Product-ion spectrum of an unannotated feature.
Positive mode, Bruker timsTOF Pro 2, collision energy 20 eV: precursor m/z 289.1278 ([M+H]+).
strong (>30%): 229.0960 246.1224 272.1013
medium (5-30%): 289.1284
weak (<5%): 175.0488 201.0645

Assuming [M+H]+, subtracting the adduct gives 289.1278 - 1.0073 = 288.1205 Da for the neutral.
Against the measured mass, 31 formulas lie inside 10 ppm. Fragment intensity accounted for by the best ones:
C7H21FN6OS2 +1.0 ppm, 100%
C8H21ClN4O5 +1.7 ppm, 75%
C12H15F3N4O +2.5 ppm, 100%
C10H12N10O +3.4 ppm, 100%
C9H22ClFN4OS +6.4 ppm, 64%
Equal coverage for C12H15F3N4O and C10H12N10O in the MS/MS; the formula we report is C12H15F3N4O (+2.5 ppm, RDBE 6).
Fragments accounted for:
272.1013 C12H13F3N3O+, loss of ammonia (H3N)
246.1224 C11H15F3N3+, loss of isocyanic acid (CHNO)
229.0960 C11H12F3N2+, loss of CH4N2O
Fragment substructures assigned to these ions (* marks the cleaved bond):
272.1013 *C(=O)N1CCCC(Nc2ccc(C(F)(F)F)cn2)C1
246.1224 *N1CCCC(Nc2ccc(C(F)(F)F)cn2)C1
229.0960 *CCCC(C*)Nc1ccc(C(F)(F)F)cn1
Formula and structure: C12H15F3N4O; FC(F)(F)c1ccc(NC2CCCN(C(N)=O)C2)nc1
